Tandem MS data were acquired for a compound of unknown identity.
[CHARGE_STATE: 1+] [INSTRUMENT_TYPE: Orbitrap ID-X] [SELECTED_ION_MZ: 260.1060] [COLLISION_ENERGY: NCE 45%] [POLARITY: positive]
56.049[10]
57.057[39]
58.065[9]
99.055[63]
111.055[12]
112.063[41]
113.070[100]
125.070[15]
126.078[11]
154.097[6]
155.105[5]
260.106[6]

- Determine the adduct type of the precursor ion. [M+H]+
- Predicted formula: C10H17N3O3S
- Structure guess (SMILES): CN1CC2CN(S(=O)(=O)C3CC3)CCN2C1=O
